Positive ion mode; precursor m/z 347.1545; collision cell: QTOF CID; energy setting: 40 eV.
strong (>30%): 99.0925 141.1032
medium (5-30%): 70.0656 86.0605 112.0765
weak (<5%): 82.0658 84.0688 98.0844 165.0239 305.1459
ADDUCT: [M+H]+
NEUTRAL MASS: 346.1463
PRECURSOR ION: C17H23N4O2S+
FRAGMENTS: 141.1032 C7H13N2O+, 112.0765 C6H10NO+, 99.0925 C5H11N2+, 86.0605 C4H8NO+, 70.0656 C4H8N+
FORMULA: C17H22N4O2S
RDBE: 9
GROUPS: amide; tertiary amine; benzene ring; piperazine; thiazole
SMILES: CC(=O)N1CCN(CC(=O)NCCc2nc3ccccc3s2)CC1
